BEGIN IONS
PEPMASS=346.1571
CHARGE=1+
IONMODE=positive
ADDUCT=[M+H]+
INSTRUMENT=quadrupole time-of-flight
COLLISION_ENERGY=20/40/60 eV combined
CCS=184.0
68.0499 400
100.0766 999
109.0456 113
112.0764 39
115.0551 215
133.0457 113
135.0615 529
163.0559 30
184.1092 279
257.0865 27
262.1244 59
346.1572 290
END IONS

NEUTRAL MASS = 345.1489
PRECURSOR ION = C18H21FN3O3+
FRAGMENTS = 262.1244 C15H17FNO2+, 135.0615 C9H8F+, 133.0457 C9H6F+, 112.0764 C6H10NO+, 109.0456 C7H6F+, 100.0766 C5H10NO+, 68.0499 C4H6N+
DIAGNOSTIC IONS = 109.0456 = fluorobenzyl
FORMULA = C18H20FN3O3
RDBE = 10
GROUPS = amide; methoxy; benzene ring; pyrrolidine; aryl fluoride
SMILES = COC1CC(c2nc(C)no2)N(C(=O)CC=Cc2cccc(F)c2)C1
